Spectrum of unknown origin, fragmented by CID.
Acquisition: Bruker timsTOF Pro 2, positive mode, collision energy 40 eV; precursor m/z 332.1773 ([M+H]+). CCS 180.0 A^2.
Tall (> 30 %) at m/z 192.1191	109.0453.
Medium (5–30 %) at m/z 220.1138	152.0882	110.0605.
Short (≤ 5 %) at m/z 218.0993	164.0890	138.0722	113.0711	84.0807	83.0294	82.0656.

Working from [M+H]+: M = 332.1773 - 1.0073 = 331.1700 Da.
Elemental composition C18H22FN3O2 (+1.3 ppm, RDBE 9), picked from 35 formulas within 10 ppm.
Reading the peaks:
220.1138 C13H15FNO+, loss of C5H8N2O
192.1191 C12H15FN+, loss of C6H8N2O2
152.0882 C9H11FN+, loss of C9H12N2O2
110.0605 C6H8NO+, loss of C12H15FN2O
109.0453 C7H6F+, loss of C11H17N3O2; fluorobenzyl
Fragment-to-structure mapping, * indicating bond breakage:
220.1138 *C(=O)C1CCCN(Cc2cccc(F)c2)C1
192.1191 *C1CCCN(Cc2cccc(F)c2)C1
110.0605 *C(=O)C1CCCN(*)C1
109.0453 *Cc1cccc(F)c1
Correct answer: Cc1cc(CNC(=O)C2CCCN(Cc3cccc(F)c3)C2)no1 with formula C18H22FN3O2
